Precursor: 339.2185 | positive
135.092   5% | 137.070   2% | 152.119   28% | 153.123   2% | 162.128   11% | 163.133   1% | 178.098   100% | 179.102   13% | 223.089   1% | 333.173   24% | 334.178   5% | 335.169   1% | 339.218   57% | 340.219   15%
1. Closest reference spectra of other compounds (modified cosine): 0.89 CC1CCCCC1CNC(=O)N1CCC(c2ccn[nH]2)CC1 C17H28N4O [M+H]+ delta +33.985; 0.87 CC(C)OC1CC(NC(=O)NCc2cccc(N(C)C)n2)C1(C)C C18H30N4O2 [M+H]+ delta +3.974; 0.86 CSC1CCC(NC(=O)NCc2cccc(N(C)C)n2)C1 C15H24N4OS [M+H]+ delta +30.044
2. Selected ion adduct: [M+H]+
3. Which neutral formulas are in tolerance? C20H26N4O (+1.7 ppm), C18H31N2O2P (-3.2 ppm), C13H23FN10 (+6.2 ppm), C15H32FN2O3P (-6.6 ppm), C16H32ClFN2O2 (-7.1 ppm); 25 CHNOPSFCl formulas within 10 ppm
4. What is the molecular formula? C20H26N4O
5. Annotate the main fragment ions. 178.098 C9H12N3O+; 162.128 C11H16N+; 152.119 C8H14N3+; 135.092 C8H11N2+
6. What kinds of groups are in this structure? urea; benzene ring; piperidine; pyrazole
7. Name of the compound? N-[(2-methyl-2,3-dihydro-1H-inden-2-yl)methyl]-4-(1H-pyrazol-5-yl)piperidine-1-carboxamide
8. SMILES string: CC1(CNC(=O)N2CCC(c3ccn[nH]3)CC2)Cc2ccccc2C1
9. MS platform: Bruker timsTOF Pro 2
10. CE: 20 eV
11. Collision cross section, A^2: 178.1
